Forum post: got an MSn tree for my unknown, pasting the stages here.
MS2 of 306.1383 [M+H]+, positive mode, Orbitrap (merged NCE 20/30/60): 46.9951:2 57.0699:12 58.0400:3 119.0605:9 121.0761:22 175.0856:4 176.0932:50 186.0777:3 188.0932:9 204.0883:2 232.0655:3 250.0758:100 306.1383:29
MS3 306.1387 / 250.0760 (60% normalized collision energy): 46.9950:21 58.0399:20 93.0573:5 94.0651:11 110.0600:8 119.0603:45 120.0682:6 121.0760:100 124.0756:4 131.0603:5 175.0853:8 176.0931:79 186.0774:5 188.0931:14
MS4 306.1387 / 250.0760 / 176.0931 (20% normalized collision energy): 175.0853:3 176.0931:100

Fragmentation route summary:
C14H20N5OS+, minus C4H8 gives C10H12N5OS+, minus C2H2OS gives C8H10N5+
Q: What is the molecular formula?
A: C14H19N5OS
Q: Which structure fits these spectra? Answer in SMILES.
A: Cc1cccc(-c2nc(NC(=O)CSC(C)(C)C)n[nH]2)n1
